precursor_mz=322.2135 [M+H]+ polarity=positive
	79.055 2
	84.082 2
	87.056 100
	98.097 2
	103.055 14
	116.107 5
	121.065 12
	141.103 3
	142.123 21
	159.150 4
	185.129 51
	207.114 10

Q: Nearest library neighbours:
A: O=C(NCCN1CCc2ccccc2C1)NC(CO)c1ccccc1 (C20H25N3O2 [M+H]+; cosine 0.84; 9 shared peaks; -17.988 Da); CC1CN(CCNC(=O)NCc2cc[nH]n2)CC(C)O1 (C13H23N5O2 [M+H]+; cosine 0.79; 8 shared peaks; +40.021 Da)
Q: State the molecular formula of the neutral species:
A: C17H27N3O3
Q: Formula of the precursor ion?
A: C17H28N3O3+
Q: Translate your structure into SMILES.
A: c1(C(CO)NC(=O)NCCN2CCOC(C)(C)C2)ccccc1
Q: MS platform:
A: Bruker timsTOF Pro 2
Q: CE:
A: 40 eV
Q: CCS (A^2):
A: 178.5
